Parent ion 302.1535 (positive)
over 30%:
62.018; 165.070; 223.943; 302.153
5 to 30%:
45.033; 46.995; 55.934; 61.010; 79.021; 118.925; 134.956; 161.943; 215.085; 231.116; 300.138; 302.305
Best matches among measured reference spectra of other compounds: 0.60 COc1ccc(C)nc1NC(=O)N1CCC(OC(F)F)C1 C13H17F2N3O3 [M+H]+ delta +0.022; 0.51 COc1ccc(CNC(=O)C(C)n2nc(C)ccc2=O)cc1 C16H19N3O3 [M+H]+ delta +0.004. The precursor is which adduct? [M+H-H2O]+. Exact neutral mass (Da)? 319.1572. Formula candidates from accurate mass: C21H21NO2 (-1.4 ppm), C13H23ClFN5O (-2.3 ppm), C16H24F3NS (-4.3 ppm); 16 CHNOPSFCl formulas within 5 ppm. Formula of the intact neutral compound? C21H21NO2. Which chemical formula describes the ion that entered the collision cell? C21H20NO+. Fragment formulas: 215.085 C17H11+; 165.070 C13H9+; 45.033 C2H5O+. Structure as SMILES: OC1(CC#CCN2CCOCC2)c2ccccc2-c2ccccc21. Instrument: Orbitrap ID-X. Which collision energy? stepped or merged NCE 20/30/60.
